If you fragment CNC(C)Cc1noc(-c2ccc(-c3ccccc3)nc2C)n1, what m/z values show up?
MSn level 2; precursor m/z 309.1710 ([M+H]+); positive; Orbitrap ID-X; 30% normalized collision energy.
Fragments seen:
196.076: 1.00; 58.065: 0.35 <C3H8N+>; 309.171: 0.25 <C18H21N4O+>; 213.103: 0.16; 252.114: 0.14 <C15H14N3O+>; 97.076: 0.11; 114.103: 0.08 <C5H12N3+>; 73.076: 0.05; 168.081: 0.04 <C12H10N+>; 170.097: 0.04 <C12H12N+>; 186.092: 0.03; 211.087: 0.03; 198.092: 0.02; 292.145: 0.02 <C18H18N3O+>; 195.092: 0.02; 265.134: 0.02
